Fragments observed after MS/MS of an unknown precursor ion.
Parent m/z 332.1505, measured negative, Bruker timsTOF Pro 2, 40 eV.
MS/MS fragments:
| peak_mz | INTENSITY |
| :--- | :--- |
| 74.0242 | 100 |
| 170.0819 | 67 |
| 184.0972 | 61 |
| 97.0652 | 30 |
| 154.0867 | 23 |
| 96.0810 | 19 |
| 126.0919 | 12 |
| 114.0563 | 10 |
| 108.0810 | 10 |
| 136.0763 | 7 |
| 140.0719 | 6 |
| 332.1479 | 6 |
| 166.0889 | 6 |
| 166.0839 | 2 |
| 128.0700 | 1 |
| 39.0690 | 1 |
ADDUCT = [M-H]-
NEUTRAL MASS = 333.1576
PRECURSOR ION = C18H22NO5-
FRAGMENTS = 184.0972 C9H14NO3-; 170.0819 C8H12NO3-; 74.0242 C2H4NO2-
FORMULA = C18H23NO5
RDBE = 8
GROUPS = carboxylic acid, amide, benzene ring, pyrrolidine
SMILES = O=C(COCCc1ccccc1)N1CC2COCCC2(C(=O)O)C1
